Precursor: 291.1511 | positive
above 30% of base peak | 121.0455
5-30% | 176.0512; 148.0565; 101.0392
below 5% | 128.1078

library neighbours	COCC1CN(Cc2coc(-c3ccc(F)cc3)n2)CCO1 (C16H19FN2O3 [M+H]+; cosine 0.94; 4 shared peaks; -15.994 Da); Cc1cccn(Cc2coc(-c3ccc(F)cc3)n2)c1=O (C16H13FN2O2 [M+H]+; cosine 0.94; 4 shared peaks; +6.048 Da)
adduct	[M+H]+
formula	C16H19FN2O2
fragments	176.0512 C10H7FNO+, 148.0565 C9H7FN+, 128.1078 C7H14NO+
smiles	OCC1CCN(Cc2coc(-c3ccc(F)cc3)n2)CC1
instrument	Bruker timsTOF Pro 2
collision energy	40 eV
ccs	169.4
